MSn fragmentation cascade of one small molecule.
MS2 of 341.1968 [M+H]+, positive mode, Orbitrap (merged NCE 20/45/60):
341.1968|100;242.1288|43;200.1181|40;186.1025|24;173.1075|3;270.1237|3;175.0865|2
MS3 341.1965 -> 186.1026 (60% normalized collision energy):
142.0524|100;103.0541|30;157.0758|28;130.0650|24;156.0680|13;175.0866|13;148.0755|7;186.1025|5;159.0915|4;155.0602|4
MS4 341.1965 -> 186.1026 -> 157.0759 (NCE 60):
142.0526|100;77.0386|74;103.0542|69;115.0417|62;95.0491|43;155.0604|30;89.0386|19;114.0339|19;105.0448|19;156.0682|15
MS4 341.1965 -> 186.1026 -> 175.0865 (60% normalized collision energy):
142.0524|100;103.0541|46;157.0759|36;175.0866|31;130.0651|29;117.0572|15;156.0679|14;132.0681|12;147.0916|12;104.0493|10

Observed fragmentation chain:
C19H25N4O2+ -(C8H13NO2)-> C11H12N3+ -(CH3N)-> C10H9N2+
Question: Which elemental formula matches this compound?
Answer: C19H24N4O2
Question: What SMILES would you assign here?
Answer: Cc1cc(C)c2ccc(N3CCOC(C(=O)N4CCCC4)C3)nc2n1
